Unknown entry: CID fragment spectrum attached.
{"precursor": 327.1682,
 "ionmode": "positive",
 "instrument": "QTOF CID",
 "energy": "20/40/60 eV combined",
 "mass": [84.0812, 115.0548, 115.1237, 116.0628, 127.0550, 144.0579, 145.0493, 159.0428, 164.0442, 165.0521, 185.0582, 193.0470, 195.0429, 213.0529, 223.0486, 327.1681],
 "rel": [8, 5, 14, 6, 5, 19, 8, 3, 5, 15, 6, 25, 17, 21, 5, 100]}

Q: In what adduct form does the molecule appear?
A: [M+H]+
Q: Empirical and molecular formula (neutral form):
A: C17H21F3N2O
Q: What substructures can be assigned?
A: amide; secondary amine; benzene ring; pyrrolidine; trifluoromethyl
Q: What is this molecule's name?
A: methyl[(1-{2-[3-(trifluoromethyl)phenyl]cyclopropanecarbonyl}pyrrolidin-3-yl)methyl]amine
Q: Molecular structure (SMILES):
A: CNCC1CCN(C(=O)C2CC2c2cccc(C(F)(F)F)c2)C1
